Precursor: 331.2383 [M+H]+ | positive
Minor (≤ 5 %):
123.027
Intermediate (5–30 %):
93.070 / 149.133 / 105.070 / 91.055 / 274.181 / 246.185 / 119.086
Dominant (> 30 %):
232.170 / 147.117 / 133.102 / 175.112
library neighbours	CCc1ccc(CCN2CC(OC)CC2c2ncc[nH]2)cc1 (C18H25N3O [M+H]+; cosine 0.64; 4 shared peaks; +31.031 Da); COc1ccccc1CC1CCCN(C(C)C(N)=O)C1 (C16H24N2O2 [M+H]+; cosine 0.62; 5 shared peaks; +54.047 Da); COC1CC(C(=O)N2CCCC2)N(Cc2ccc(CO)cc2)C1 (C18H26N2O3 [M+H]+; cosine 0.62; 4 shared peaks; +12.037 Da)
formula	C20H30N2O2
precursor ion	C20H31N2O2+
smiles	O=C(CC12CC3CC(C1)CC(CC(=O)NC1CC1)(C3)C2)NC1CC1
instrument	Bruker timsTOF Pro 2
collision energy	40 eV
ccs	182.0
